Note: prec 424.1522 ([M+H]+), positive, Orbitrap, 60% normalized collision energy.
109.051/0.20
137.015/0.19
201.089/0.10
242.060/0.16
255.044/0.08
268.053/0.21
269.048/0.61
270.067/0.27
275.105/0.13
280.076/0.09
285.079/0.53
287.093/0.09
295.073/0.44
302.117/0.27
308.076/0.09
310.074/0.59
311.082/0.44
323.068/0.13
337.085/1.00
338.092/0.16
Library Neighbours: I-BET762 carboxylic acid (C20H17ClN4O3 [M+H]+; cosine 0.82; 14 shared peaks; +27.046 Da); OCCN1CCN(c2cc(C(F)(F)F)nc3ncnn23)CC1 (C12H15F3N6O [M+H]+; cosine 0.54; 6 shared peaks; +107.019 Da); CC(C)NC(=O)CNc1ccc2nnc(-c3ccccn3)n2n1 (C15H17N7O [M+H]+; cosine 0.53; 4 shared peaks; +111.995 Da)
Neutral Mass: 423.1462
Formula: C22H22ClN5O2
Smiles: CCNC(=O)CC1N=C(c2ccc(Cl)cc2)c2cc(OC)ccc2-n2c(C)nnc21
